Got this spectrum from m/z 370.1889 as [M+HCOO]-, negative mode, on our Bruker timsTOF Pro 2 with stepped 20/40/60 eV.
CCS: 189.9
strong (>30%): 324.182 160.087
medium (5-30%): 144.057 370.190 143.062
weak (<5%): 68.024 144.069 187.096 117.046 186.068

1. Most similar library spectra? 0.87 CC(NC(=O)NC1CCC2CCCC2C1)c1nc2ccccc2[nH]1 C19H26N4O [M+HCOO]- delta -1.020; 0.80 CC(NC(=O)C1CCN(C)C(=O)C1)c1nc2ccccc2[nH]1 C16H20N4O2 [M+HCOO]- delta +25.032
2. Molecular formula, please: C18H23N5O
3. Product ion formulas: 324.182 C18H22N5O-; 160.087 C9H10N3-; 144.057 C8H6N3-; 143.062 C9H7N2-; 68.024 C2H2N3-
4. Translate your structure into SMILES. c1(C(C)NC(=O)NC(C2CC2)C2CC2)cccc(-n2cncn2)c1
5. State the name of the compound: 3-(dicyclopropylmethyl)-1-{1-[3-(1H-1,2,4-triazol-1-yl)phenyl]ethyl}urea
